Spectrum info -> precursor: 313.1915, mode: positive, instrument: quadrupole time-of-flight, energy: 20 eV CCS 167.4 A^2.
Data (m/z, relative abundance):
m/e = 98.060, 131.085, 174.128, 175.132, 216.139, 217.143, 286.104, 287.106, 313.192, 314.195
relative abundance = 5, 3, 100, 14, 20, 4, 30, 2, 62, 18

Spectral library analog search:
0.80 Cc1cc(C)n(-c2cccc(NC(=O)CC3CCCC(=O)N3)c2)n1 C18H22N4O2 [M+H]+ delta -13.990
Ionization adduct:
[M+H-H2O]+
State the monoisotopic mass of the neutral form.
330.1943
What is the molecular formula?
C19H26N2O3
Rings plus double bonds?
8
Detected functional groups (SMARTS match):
amide; lactam; alcohol; benzene ring; piperidine
Proposed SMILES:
O=C1CCCC(CC(=O)N2CCC(c3ccccc3CO)CC2)N1
